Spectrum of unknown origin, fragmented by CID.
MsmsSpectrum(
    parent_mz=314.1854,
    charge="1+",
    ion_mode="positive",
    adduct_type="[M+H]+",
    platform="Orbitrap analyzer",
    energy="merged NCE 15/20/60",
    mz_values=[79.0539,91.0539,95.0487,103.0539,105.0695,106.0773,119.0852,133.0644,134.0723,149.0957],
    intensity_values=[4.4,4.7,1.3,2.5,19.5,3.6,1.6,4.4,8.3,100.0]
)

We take [M+H]+, so the intact neutral weighs 314.1854 - 1.0073 = 313.1781 Da.
Mass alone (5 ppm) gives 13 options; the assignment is C18H23N3O2, error -2.9 ppm, RDBE 9.
Going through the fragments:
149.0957 C10H13O+, loss of C8H11N3O
133.0644 C9H9O+, loss of C9H15N3O
106.0773 C8H10+, loss of C10H14N3O2
105.0695 C8H9+, loss of C10H15N3O2
91.0539 C7H7+, loss of C11H17N3O2; benzyl/tropylium
Which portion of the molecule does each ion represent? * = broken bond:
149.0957 *Cc1cc(C)c(OC)c(C)c1
133.0644 *c1cc(C)c(OC)c(C)c1
106.0773 *c1cc(C)c(*)c(C)c1
105.0695 *c1cc(C)c(*)c(C)c1
Formula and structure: C18H23N3O2; c1c(CN(C)C(=O)c2n[nH]c3c2CCC3)cc(C)c(OC)c1C
Be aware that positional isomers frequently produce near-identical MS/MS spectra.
